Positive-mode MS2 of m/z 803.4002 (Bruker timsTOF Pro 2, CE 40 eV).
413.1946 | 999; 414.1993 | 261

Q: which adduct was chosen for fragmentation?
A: [2M+Na]+
Q: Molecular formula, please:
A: C23H26N4O2
Q: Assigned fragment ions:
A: 413.1946 C23H26N4NaO2+
